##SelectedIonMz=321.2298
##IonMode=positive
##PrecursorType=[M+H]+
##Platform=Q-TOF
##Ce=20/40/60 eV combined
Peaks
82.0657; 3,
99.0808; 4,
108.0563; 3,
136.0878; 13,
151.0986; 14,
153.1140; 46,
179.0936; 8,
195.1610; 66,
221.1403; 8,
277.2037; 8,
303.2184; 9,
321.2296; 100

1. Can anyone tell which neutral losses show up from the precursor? H2O (water) to 303.2184
2. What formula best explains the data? C17H28N4O2
3. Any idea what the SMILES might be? CC1OCCCC1C(=O)N1CCC(c2nncn2C(C)C)CC1
